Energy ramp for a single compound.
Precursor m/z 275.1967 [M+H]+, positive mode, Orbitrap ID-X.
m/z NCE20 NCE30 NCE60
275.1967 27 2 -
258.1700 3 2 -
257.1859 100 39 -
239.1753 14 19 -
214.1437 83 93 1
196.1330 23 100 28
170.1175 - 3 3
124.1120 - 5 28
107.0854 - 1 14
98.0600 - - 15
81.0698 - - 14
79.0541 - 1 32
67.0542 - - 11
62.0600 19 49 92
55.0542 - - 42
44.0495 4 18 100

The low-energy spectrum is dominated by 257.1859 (C13H25N2O3+), the high-energy spectrum by 44.0495 (C2H6N+).
{"fragments": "257.1859 C13H25N2O3+; 239.1753 C13H23N2O2+; 214.1437 C11H20NO3+; 196.1330 C11H18NO2+; 124.1120 C8H14N+; 107.0854 C8H11+; 98.0600 C5H8NO+; 81.0698 C6H9+", "formula": "C13H26N2O4", "class": "Organic nitrogen compounds > Organonitrogen compounds > Amines", "name": "Adelmidrol", "smiles": "O=C(CCCCCCCC(=O)NCCO)NCCO"}
